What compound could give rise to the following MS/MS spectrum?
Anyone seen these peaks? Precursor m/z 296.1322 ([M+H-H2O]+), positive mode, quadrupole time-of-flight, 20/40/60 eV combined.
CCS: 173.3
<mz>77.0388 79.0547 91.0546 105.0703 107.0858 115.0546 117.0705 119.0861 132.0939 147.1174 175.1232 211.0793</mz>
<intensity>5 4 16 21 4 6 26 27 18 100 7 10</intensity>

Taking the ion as [M+H-H2O]+, the neutral mass is 296.1322 + 17.0033 = 313.1355 Da.
32 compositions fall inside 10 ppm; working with C15H23NO4S (+2.3 ppm; RDBE 5).
Can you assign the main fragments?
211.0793 C11H15O2S+, loss of C4H7NO
147.1174 C11H15+, loss of C4H7NO3S
132.0939 C10H12+, loss of C5H10NO3S
91.0546 C7H7+, loss of C8H15NO3S
77.0388 C6H5+, loss of C9H17NO3S; phenyl
Candidate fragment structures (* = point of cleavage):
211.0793 *S(=O)(=O)c1cc(C(C)(C)C)ccc1C
147.1174 *c1cc(C(C)(C)C)ccc1C
91.0546 *c1ccc(C)c(*)c1
Pretty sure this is Cc1ccc(C(C)(C)C)cc1S(=O)(=O)NCCCC(=O)O - formula checks out as C15H23NO4S.
Isomers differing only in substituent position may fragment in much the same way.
